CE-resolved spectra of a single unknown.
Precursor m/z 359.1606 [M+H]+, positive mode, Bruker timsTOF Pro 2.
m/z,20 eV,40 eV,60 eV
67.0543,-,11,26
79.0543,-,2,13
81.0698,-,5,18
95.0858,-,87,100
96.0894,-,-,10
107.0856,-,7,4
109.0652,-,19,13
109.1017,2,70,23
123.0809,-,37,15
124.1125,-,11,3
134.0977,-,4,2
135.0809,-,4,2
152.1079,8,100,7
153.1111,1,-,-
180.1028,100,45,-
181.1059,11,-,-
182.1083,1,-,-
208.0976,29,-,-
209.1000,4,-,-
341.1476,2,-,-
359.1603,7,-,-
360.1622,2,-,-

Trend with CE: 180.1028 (C10H14NO2+) dominant early, 95.0858 (C7H11+) dominant late.
Q: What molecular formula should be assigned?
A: C19H22N2O5
Q: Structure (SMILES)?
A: C1CCCCC12CC(=O)N(CC(=O)Nc1ccc(C(=O)OC)cc1)C2=O
Q: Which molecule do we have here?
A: methyl 4-(2-{1,3-dioxo-2-azaspiro[4.5]decan-2-yl}acetamido)benzoate
